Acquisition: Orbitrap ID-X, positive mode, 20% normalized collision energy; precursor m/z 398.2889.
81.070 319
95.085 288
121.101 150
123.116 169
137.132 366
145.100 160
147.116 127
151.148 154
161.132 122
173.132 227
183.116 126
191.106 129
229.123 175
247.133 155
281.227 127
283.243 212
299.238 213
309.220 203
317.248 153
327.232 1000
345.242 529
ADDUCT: [M+NH4]+
CANDIDATE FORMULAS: C16H37N4O4P (-0.4 ppm), C22H36O5 (-3.2 ppm), C16H34F2N6S (+4.5 ppm); 13 CHNOPSFCl formulas within 5 ppm
FORMULA: C22H36O5
FRAGMENTS: 345.242 C22H33O3+, 327.232 C22H31O2+, 137.132 C10H17+
CLASS: Fatty acids and conjugates
NAME: Limaprost
SMILES: CCCCC(C)CC(O)C=CC1C(O)CC(=O)C1CCCCC=CC(=O)O
